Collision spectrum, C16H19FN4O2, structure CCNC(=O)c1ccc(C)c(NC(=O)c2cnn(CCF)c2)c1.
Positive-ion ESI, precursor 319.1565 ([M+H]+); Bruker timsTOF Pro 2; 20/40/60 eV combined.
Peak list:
#mz;rel. int.
95.0239;16
109.1015;4
141.0456;100
171.0824;9
229.0789;15
248.1180;9
274.0991;94
319.1597;11
CCS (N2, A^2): 201.6
